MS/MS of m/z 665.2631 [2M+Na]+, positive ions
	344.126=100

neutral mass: 321.1365
formula: C20H19NO3
fragments: 344.126 C20H19NNaO3+
instrument: Bruker timsTOF Pro 2
collision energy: 40 eV
ccs: 251.2
